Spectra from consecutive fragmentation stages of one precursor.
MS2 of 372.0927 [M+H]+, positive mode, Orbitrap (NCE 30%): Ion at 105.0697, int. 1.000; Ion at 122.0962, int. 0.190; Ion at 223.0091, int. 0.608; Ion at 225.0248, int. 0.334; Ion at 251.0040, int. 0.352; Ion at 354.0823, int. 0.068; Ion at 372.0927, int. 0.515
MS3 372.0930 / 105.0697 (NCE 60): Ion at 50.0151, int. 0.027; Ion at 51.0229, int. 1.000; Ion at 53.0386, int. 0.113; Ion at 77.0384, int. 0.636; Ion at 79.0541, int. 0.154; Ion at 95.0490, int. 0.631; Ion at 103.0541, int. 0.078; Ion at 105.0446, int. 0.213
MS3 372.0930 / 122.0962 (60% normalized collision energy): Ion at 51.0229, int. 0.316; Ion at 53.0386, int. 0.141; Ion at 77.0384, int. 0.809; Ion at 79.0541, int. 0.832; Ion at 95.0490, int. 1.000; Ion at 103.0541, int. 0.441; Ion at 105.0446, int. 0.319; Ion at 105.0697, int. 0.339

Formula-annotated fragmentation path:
C19H19ClN3OS+, minus C11H10ClN3OS gives C8H9+
C19H19ClN3OS+, minus C11H7ClN2OS gives C8H12N+
1. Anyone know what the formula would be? C19H18ClN3OS
2. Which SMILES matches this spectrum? Clc1cccc(Nc2nc(CC(=O)NCCc3ccccc3)cs2)c1
